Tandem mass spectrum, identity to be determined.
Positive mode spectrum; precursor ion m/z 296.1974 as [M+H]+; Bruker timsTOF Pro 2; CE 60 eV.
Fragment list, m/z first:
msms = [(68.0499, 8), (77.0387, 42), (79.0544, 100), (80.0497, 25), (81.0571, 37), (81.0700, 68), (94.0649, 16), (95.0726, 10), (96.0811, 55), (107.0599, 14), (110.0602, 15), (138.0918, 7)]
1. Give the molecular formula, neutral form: C15H25N3O3
2. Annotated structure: Cc1noc(C)c1C(C)CNC(=O)NC1(CCO)CCC1
3. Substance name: 1-[2-(3,5-dimethyl-1,2-oxazol-4-yl)propyl]-3-[1-(2-hydroxyethyl)cyclobutyl]urea
